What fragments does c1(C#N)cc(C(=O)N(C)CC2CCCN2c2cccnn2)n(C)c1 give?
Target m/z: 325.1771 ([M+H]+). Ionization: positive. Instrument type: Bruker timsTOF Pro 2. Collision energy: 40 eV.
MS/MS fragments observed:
{"peak_list": [[78.0342, 0.03], [81.0453, 0.07], [96.0562, 0.04], [105.0452, 0.06], [108.0560, 1.00], [110.0717, 0.04], [119.0609, 0.02], [120.0560, 0.06], [133.0401, 0.72], [134.0718, 0.09], [148.0886, 0.02], [160.0874, 0.08], [162.1029, 0.65], [191.1296, 0.02], [216.1138, 0.11], [219.1240, 0.04], [325.1779, 0.04]]}
CCS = 182.1
